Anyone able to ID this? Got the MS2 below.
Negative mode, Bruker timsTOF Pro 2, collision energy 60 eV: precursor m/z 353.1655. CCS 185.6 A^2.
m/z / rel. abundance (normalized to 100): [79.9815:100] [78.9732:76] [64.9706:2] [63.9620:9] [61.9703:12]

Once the [M-H]- adduct is accounted for, M = 353.1655 + 1.0073 = 354.1728 Da.
50 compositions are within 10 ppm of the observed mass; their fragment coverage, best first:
C16H26N4O3S +0.6 ppm, 100%
C13H27FN4O4S -2.6 ppm, 100%
C10H27N8O2PS +3.5 ppm, 100%
C15H31ClN2O3S -4.6 ppm, 100%
C22H27O2P -5.9 ppm, 88%
Tied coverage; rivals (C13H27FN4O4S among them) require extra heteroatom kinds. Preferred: C16H26N4O3S, +0.6 ppm, RDBE 6.
Main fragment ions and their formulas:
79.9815 H2NO2S-, loss of C16H23N3O
78.9732 HNO2S-, loss of C16H24N3O
63.9620 O2S-, loss of C16H25N4O
61.9703 NOS-, loss of C16H25N3O2
Fragment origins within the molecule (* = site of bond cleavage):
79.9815 *S(N)(=O)=O
78.9732 *S(N)(=O)=O
Spectrum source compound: Cn1nc(C2CCCC2)cc1C(=O)N1CCCC(CS(N)(=O)=O)C1, C16H26N4O3S.
